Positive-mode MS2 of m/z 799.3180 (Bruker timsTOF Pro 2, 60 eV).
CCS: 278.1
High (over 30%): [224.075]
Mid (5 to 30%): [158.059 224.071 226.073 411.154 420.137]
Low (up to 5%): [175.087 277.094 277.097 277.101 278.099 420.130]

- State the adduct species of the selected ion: [2M+Na]+
- So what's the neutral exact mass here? 388.1648
- Which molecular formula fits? C21H20N6O2
- Fragmentation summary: 277.097 C17H13N2O2+; 158.059 C10H8NO+
- Identified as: 3-(4-methoxyphenyl)-N-methyl-1-phenyl-N-[(4H-1,2,4-triazol-3-yl)methyl]-1H-pyrazole-4-carboxamide
- Which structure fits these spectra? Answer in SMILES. c1cc(OC)ccc1-c1nn(-c2ccccc2)cc1C(=O)N(C)Cc1nnc[nH]1
